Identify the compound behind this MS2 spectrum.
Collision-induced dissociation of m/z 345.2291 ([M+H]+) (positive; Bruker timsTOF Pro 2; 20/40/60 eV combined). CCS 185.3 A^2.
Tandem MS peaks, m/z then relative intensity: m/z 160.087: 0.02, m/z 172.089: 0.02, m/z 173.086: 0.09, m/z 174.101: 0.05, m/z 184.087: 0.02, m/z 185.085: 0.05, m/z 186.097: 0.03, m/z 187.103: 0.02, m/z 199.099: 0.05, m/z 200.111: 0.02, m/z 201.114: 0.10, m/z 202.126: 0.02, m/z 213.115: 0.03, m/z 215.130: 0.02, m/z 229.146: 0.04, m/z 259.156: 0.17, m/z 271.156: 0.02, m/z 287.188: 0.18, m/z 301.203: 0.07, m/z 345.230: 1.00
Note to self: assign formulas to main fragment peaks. 185.085 C10H9N4+; 173.086 C9H9N4+. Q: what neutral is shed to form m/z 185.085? C9H20O2. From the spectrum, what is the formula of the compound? C19H28N4O2. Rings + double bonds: 8. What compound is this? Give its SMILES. Cc1cc(N2CCCOC(C)C2)c(C#N)c(N2CCCOC(C)C2)n1. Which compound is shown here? 6-methyl-2,4-bis(2-methyl-1,4-oxazepan-4-yl)pyridine-3-carbonitrile.
